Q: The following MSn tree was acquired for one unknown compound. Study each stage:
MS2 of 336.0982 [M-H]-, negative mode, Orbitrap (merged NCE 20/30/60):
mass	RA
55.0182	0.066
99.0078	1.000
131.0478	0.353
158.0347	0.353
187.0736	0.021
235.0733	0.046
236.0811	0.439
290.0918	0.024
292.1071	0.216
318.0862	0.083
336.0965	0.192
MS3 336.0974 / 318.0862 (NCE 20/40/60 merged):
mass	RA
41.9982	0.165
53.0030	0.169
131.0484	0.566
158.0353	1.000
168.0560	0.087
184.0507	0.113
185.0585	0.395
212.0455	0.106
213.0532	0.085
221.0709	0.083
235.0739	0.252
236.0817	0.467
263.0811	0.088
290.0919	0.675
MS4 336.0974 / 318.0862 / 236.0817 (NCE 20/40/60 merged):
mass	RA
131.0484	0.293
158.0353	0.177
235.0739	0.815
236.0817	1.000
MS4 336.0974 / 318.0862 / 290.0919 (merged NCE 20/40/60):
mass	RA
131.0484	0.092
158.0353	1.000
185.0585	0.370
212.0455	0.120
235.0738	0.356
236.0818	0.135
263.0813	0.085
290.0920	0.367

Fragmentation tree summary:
C18H14N3O4-, minus H2O gives C18H12N3O3-, minus C4H2O2 gives C14H10N3O-
C18H14N3O4-, minus H2O gives C18H12N3O3-, minus CO gives C17H12N3O2-
FORMULA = C18H15N3O4
SMILES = O=C(O)CCC(=O)Nc1ccc2c(cnn2C(=O)c2ccccc2)c1
